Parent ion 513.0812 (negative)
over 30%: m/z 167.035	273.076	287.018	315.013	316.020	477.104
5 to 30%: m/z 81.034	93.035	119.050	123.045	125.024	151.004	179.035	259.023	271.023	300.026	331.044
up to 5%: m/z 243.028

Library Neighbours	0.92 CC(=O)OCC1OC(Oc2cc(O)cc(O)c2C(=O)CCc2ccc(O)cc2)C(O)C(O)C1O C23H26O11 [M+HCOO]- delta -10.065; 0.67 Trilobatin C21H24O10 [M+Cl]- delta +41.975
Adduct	[M+Cl]-
Neutral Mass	478.1111
Formula	C22H22O12
Precursor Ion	C22H22ClO12-
Class	Flavonoid glycosides
Smiles	COc1c(O)cc(-c2oc3cc(O)cc(O)c3c(=O)c2OC2OC(C)C(O)C(O)C2O)cc1O
Name	Mearnsitrin
Instrument	Orbitrap ID-X
Collision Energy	merged NCE 15/20/60
